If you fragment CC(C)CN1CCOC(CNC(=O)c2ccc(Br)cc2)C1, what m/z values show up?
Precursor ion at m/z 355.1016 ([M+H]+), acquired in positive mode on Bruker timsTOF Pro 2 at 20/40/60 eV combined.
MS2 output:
72.081 / 32 C4H10N+, 75.024 / 24 C6H3+, 76.031 / 28 C6H4+, 82.065 / 34 C5H8N+, 100.076 / 158 C5H10NO+, 100.112 / 34 C6H14N+, 130.123 / 24 C7H16NO+, 142.123 / 71 C8H16NO+, 154.123 / 28 C9H16NO+, 154.950 / 457 C6H4Br+, 156.139 / 461 C9H18NO+, 182.945 / 854 C7H4BrO+, 355.102 / 999 C16H24BrN2O2+
Ion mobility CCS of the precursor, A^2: 184.2
